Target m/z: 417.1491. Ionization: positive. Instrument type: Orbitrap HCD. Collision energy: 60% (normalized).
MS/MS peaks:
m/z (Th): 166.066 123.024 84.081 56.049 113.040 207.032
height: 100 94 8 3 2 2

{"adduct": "[M+H]+", "formula": "C21H22ClFN4O2", "smiles": "O=C(NCCN1CCC(n2c(=O)[nH]c3cc(Cl)ccc32)CC1)c1ccc(F)cc1", "name": "Halopemide"}
